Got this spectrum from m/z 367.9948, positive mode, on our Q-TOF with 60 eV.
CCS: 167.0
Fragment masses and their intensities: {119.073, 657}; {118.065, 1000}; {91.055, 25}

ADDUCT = [M+H]+
FORMULA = C15H14BrNO3S
FRAGMENTS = 119.073 C8H9N+, 118.065 C8H8N+
NAME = 1-(4-bromo-3-methoxybenzenesulfonyl)-2,3-dihydro-1H-indole
SMILES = COc1cc(S(=O)(=O)N2CCc3ccccc32)ccc1Br
